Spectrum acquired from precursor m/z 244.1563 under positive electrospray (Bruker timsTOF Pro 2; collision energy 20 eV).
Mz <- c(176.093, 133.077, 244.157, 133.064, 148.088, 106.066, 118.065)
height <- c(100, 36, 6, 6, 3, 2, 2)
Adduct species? [M+H]+. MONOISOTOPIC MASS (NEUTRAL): 243.1484. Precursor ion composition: C13H18N5+. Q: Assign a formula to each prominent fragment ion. 176.093 C8H10N5+. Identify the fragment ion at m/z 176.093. C8H10N5+. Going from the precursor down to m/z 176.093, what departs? C5H8. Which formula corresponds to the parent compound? C13H17N5. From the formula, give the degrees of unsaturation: 8. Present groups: aniline nitrogen; benzene ring. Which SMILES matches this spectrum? Cc1ccc(-n2nnnc2NC2CCCC2)cc1.
